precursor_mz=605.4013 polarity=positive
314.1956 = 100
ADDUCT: [2M+Na]+
NEUTRAL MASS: 291.2059
FORMULA: C15H25N5O
FRAGMENTS: 314.1956 C15H25N5NaO+
INSTRUMENT: Bruker timsTOF Pro 2
COLLISION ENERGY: 20 eV
CCS: 250.3
